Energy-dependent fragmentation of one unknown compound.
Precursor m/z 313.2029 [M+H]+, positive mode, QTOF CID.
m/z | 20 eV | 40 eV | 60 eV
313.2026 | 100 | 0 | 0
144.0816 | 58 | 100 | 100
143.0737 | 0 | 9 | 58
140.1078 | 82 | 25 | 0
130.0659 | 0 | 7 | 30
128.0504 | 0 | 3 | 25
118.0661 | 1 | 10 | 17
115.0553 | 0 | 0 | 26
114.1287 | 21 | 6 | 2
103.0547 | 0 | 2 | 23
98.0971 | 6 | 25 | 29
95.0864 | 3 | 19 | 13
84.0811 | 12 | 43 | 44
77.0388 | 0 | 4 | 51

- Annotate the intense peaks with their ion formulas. 140.1078 C8H14NO+; 118.0661 C8H8N+; 114.1287 C7H16N+; 98.0971 C6H12N+; 95.0864 C7H11+; 84.0811 C5H10N+; 77.0388 C6H5+
- Molecular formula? C18H24N4O
- Propose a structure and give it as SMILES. Cc1c(CC(=O)N2CCCC2C(C)C)nnn1-c1ccccc1
